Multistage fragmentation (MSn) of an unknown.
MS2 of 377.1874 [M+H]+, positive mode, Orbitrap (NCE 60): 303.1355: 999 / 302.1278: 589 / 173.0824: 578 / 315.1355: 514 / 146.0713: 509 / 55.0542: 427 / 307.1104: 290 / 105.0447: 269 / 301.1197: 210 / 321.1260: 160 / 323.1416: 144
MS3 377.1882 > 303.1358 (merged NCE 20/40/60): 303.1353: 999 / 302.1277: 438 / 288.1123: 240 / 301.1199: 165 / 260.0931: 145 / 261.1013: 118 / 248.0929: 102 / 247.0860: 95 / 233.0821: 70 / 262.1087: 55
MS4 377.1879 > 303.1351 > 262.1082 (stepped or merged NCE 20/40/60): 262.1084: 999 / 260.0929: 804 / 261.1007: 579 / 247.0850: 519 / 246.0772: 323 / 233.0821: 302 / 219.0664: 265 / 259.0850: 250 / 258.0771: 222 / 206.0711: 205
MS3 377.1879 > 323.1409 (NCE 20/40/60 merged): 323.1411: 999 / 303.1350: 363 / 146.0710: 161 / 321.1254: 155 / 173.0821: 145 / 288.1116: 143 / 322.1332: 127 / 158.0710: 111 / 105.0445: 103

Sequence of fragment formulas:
C21H22FN6+ -(C4H7F)-> C17H15N6+ -(C2H3N)-> C15H12N5+
C21H22FN6+ -(C4H6)-> C17H16FN6+
FORMULA	C21H21FN6
SMILES	Cc1c(F)c(Nc2ccc(-c3cn(C)cn3)cn2)cc2c1ncn2CC1CC1
